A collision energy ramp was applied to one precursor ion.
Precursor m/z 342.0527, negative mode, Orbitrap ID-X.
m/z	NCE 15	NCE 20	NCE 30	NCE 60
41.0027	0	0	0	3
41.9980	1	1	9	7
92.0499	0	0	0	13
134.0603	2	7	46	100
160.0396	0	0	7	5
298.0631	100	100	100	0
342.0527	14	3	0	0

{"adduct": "[M-H]-", "fragments": "298.0631 C17H13ClNO2-; 92.0499 C6H6N-", "formula": "C18H14ClNO4", "smiles": "CC(=O)c1ccc(NC(=O)C2Cc3ccc(Cl)cc3C(=O)O2)cc1"}
